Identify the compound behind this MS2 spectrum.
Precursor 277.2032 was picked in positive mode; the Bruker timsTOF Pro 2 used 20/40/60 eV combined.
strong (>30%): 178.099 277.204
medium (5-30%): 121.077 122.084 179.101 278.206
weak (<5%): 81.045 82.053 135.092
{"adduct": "[M+H]+", "formula": "C15H24N4O", "smiles": "CC1(C)CCCN1C(=O)NCC1CCc2nccn2C1"}
